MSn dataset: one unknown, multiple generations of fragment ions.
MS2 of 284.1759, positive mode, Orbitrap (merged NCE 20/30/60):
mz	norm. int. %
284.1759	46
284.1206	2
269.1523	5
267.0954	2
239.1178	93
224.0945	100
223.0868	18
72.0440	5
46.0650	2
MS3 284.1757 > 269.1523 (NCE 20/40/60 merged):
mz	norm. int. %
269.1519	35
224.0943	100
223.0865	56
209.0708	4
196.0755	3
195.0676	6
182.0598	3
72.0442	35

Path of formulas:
C17H22N3O+ -(CH3)-> C16H19N3O+
{"adduct": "[M+H]+", "formula": "C17H21N3O", "class": "Benzene and substituted derivatives / Biphenyls and derivatives", "smiles": "CN(C)C(=O)Nc1cccc(-c2ccc(N(C)C)cc2)c1", "name": "Atglistatin"}
